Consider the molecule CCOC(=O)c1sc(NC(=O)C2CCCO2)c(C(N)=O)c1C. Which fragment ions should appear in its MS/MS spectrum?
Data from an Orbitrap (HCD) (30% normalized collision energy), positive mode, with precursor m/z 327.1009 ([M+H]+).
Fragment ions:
Strong [> 30 %]: [71.0489 [C4H7O+]; 281.0591 [C12H13N2O4S+]]
Medium [5–30 %]: [91.0540; 212.0374 [C9H10NO3S+]; 229.0642 [C9H13N2O3S+]; 263.0484 [C12H11N2O3S+]; 310.0744 [C14H16NO5S+]; 327.1003 [C14H19N2O5S+]]
